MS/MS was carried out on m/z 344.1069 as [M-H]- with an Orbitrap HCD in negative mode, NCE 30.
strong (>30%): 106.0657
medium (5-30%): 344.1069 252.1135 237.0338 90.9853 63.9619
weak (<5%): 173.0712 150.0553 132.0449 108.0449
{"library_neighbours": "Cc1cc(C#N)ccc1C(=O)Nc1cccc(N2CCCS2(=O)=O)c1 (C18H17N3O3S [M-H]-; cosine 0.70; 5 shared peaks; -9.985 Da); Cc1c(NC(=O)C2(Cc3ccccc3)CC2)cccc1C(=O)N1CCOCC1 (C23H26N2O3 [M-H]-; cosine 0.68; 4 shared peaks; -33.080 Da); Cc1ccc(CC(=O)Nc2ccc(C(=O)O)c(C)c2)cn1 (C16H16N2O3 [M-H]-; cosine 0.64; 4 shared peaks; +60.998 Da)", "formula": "C17H19N3O3S", "groups": "amide, aniline nitrogen, sulfonamide, benzene ring, pyridine", "smiles": "Cc1ccc(CC(=O)Nc2cccc(N3CCCS3(=O)=O)c2)cn1"}
